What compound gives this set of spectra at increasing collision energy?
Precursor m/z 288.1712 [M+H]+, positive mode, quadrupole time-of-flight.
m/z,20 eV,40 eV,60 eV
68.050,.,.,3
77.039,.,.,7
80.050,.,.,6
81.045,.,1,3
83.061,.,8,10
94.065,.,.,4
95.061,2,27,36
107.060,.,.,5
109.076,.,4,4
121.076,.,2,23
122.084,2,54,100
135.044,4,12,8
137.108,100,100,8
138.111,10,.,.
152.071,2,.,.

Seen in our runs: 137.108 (C8H13N2+) tops the low-energy scan, 122.084 (C7H10N2+) tops the high-energy scan.
1. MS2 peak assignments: 137.108 C8H13N2+; 135.044 C8H7O2+; 122.084 C7H10N2+; 121.076 C7H9N2+; 95.061 C5H7N2+
2. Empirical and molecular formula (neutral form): C16H21N3O2
3. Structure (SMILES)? CC(C)(C)c1n[nH]cc1CNCc1cccc2c1OCO2
